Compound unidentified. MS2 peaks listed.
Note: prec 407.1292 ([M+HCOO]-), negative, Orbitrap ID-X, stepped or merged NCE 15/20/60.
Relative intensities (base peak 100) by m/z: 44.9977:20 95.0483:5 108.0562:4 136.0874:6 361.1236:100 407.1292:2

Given [M+HCOO]-, one obtains M = 407.1292 - 44.9982 = 362.1310 Da.
formula_candidates=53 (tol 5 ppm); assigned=C18H20ClFN4O; error=+0.1 ppm; rdbe=10
Main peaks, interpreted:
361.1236 C18H19ClFN4O-, loss of formic acid from the adduct (CH2O2)
136.0874 C7H10N3-, loss of C12H11ClFNO3
108.0562 C5H6N3-, loss of C14H15ClFNO3
95.0483 C4H5N3-, loss of C15H16ClFNO3
Cleaved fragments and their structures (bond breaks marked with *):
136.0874 *C1CCc2nnc(C)n2C1
Candidate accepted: Cc1nnc2n1CC(C(=O)NCC1(c3ccc(F)cc3Cl)CC1)CC2, C18H20ClFN4O.
